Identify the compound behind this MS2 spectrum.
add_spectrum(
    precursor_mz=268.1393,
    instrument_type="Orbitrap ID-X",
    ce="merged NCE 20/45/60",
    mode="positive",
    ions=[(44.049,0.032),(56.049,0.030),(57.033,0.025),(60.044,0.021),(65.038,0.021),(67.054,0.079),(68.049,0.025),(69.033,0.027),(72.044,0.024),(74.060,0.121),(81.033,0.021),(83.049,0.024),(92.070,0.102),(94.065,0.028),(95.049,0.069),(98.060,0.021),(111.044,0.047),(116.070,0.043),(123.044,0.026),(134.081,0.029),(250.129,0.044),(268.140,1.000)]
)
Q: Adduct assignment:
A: [M+H]+
Q: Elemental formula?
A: C10H21NO7
Q: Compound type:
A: Organic oxygen compounds > Organooxygen compounds > Alcohols and polyols
Q: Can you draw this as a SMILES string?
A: OCC(CO)NC1CC(O)(CO)C(O)C(O)C1O
Q: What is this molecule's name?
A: voglibose
